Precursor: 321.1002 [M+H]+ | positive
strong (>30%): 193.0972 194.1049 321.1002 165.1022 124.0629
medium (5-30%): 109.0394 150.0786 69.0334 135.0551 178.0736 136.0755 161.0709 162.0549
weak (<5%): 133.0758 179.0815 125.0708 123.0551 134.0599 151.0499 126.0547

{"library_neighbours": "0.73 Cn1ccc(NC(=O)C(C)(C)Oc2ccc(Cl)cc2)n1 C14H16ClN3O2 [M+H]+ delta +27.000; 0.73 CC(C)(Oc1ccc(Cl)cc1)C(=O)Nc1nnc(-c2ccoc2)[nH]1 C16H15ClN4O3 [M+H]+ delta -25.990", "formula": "C16H17ClN2O3", "fragments": "194.1049 C10H14N2O2+, 193.0972 C10H13N2O2+, 165.1022 C9H13N2O+, 150.0786 C8H10N2O+, 135.0551 C7H7N2O+, 124.0629 C6H8N2O+, 109.0394 C5H5N2O+, 69.0334 C4H5O+", "groups": "amide; methoxy; benzene ring; pyridine; aryl chloride", "smiles": "COc1ccc(NC(=O)C(C)(C)Oc2ccc(Cl)cc2)cn1", "instrument": "Orbitrap ID-X", "collision_energy": "merged NCE 20/30/60"}
